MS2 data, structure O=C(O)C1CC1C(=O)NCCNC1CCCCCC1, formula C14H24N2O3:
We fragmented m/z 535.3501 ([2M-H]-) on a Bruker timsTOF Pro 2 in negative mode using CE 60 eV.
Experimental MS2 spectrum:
84.046/9% C4H6NO-,98.061/5% C5H8NO-,124.064/3% C6H8N2O-,127.087/5% C6H11N2O-,221.166/25% C13H21N2O-
223.182/100% C13H23N2O-,249.161/2% C14H21N2O2-,267.172/85% C14H23N2O3-
CCS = 233.8
